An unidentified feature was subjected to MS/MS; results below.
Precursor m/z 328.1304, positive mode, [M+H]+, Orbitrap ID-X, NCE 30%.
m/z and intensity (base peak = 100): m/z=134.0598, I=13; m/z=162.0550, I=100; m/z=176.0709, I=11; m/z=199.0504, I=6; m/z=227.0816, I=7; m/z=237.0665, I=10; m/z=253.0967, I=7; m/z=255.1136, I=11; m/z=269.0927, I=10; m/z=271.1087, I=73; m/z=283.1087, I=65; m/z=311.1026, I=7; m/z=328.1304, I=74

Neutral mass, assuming [M+H]+: 328.1304 - 1.0073 = 327.1231 Da.
Exam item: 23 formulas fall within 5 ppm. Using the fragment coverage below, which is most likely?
C14H18FN3O5 +0.2 ppm, 88%
C10H17N9O2S +1.6 ppm, 98%
C17H17N3O4 +3.7 ppm, 100%
Rather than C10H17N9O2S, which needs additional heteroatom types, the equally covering C17H17N3O4 is selected (+3.7 ppm, RDBE 11).
Subformula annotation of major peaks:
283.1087 C16H15N2O3+, loss of formamide (or NH3 + CO) (CH3NO)
271.1087 C15H15N2O3+, loss of C2H3NO
269.0927 C15H13N2O3+, loss of C2H5NO
255.1136 C15H15N2O2+, loss of C2H3NO2
237.0665 C14H9N2O2+, loss of C3H9NO2
162.0550 C9H8NO2+, loss of C8H10N2O2
134.0598 C8H8NO+, loss of C9H10N2O3
For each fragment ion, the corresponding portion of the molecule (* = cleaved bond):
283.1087 *COc1ccc(NC(=O)c2cc(C3CC3)[nH]c(=O)c2)cc1
271.1087 *Oc1ccc(NC(=O)c2cc(C3CC3)[nH]c(=O)c2)cc1
269.0927 *Oc1ccc(NC(=O)c2cc(C3CC3)[nH]c(=O)c2)cc1
255.1136 *c1ccc(NC(=O)c2cc(C3CC3)[nH]c(=O)c2)cc1
In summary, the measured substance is NC(=O)COc1ccc(NC(=O)c2cc(C3CC3)[nH]c(=O)c2)cc1, of composition C17H17N3O4.
